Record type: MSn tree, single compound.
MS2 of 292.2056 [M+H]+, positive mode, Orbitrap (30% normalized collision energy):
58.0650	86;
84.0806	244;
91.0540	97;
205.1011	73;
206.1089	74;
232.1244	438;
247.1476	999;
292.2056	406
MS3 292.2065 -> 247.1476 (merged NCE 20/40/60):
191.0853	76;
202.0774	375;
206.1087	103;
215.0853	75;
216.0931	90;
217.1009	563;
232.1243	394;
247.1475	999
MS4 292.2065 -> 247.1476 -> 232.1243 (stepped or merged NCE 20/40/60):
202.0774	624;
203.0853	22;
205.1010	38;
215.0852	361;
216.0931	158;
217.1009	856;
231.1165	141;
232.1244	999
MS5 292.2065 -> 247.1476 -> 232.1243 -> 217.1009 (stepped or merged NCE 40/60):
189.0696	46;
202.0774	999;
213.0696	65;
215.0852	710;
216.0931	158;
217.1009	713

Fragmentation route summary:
C21H26N+ -(C2H7N)-> C19H19+ -(CH3)-> C18H16+ -(CH3)-> C17H13+
Which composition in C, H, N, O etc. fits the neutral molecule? C21H25N. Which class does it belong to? Benzenoids / Anthracenes. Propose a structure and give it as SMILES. CN(C)CCC=C1c2ccccc2C(C)(C)c2ccccc21. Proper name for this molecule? Melitracen.
